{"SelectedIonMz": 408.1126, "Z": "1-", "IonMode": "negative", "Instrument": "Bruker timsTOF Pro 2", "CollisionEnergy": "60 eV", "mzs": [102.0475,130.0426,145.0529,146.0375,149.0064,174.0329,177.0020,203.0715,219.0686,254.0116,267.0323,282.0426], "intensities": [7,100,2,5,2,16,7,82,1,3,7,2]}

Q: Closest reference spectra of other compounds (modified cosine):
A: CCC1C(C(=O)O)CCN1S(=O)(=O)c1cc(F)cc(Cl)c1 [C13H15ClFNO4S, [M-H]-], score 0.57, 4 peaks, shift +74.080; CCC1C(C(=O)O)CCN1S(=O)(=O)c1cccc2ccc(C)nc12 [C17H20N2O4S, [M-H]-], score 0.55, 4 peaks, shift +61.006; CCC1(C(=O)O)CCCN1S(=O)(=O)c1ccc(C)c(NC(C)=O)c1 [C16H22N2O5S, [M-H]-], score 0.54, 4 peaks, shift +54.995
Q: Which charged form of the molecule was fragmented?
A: [M-H]-
Q: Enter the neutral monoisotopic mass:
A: 409.1195
Q: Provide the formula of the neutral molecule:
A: C19H23NO7S
Q: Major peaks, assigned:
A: 267.0323 C12H11O5S-; 203.0715 C12H11O3-; 177.0020 C9H5O2S-; 130.0426 C9H6O-; 102.0475 C8H6-
Q: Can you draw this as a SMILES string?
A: CCOC(=O)c1oc2ccc(S(=O)(=O)N3CCCCCC3C(=O)O)cc2c1C
